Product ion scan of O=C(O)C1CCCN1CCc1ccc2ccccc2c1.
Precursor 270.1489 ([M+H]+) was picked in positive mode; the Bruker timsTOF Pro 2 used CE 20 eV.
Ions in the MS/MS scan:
strong (>30%): 128.071 155.086 270.150
medium (5-30%): 224.144
weak (<5%): 100.077
